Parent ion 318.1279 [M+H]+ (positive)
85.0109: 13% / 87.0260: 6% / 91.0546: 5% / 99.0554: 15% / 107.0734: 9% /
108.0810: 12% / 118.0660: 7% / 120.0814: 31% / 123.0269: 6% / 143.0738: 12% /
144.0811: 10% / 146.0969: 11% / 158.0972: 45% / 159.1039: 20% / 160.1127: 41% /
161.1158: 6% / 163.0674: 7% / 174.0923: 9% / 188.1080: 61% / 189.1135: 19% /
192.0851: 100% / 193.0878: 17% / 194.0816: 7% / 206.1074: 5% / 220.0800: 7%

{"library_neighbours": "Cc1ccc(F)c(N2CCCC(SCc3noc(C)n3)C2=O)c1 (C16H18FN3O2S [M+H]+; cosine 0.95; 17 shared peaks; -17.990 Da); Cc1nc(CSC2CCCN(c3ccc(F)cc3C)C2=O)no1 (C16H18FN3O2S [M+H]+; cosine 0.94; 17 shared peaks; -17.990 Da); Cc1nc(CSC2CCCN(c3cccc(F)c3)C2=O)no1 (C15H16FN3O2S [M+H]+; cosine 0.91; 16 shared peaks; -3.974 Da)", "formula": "C16H19N3O2S", "smiles": "Cc1ccc(N2CCCC(SCc3noc(C)n3)C2=O)cc1", "instrument": "Bruker timsTOF Pro 2", "collision_energy": "40 eV", "ccs": "172.7"}
